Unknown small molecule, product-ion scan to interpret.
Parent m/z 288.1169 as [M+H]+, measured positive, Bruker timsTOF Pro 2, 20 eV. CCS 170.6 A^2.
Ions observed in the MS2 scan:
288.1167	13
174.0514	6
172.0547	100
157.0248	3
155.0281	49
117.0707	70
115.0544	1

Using [M+H]+, the arithmetic 288.1169 - 1.0073 gives 287.1096 Da for M.
Formula: C15H17N3OS, +1.4 ppm, RDBE 9 (one of 31 candidates at 10 ppm).
Fragment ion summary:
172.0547 C6H10N3OS+, loss of C9H8
155.0281 C6H7N2OS+, loss of C9H11N
117.0707 C9H9+, loss of C6H9N3OS
Assign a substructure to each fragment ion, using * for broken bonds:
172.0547 *NC(=O)c1c(C)nsc1NC
155.0281 *C(=O)c1c(C)nsc1NC
117.0707 *C1CCc2ccccc21
Result: N-(2,3-dihydro-1H-inden-1-yl)-3-methyl-5-(methylamino)-1,2-thiazole-4-carboxamide | C15H17N3OS | CNc1snc(C)c1C(=O)NC1CCc2ccccc21
